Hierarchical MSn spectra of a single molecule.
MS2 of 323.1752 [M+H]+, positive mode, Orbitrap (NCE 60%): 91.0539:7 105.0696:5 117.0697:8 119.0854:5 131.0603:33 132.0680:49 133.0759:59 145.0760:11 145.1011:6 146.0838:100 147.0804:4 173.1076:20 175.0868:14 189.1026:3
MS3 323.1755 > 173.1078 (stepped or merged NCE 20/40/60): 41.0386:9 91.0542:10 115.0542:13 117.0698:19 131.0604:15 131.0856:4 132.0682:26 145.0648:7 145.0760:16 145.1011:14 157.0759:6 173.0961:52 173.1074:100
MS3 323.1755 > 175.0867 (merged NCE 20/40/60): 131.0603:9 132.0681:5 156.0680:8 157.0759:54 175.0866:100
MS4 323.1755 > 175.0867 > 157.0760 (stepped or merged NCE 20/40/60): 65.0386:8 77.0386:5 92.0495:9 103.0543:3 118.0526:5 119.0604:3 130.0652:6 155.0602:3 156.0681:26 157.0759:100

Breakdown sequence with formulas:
C20H23N2O2+ -(C9H10O2)-> C11H13N2+
C20H23N2O2+ -(C10H12O)-> C10H11N2O+ -(H2O)-> C10H9N2+
1. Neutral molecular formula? C20H22N2O2
2. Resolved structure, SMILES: Cc1nc2ccccc2n1CC(O)COc1ccc2c(c1)CCC2
